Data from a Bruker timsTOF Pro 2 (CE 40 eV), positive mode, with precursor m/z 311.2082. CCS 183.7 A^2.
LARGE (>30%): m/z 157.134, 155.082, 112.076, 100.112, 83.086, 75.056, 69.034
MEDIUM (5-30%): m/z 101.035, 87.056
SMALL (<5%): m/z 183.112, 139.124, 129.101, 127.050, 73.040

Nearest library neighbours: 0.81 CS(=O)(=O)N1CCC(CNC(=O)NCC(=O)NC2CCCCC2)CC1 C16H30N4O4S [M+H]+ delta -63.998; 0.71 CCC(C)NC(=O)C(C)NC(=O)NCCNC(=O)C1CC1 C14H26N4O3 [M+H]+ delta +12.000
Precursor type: [M+H]+
Formula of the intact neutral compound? C15H26N4O3
Rings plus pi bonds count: 5
Functional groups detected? amide; urea
What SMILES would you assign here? O=C(CNC(=O)NCCNC(=O)C1CC1)NC1CCCCC1
Identity: N-cyclohexyl-2-({[2-(cyclopropylformamido)ethyl]carbamoyl}amino)acetamide
